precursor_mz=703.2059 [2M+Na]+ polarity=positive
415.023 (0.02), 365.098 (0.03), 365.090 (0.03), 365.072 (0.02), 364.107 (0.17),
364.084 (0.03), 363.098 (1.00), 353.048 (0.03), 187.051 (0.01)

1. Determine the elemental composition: C15H20N2O5S
2. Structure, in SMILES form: CS(=O)(=O)NC1CCN(C(=O)CCc2ccccc2C(=O)O)C1
3. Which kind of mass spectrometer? Bruker timsTOF Pro 2
4. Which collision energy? 40 eV
5. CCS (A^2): 241.0
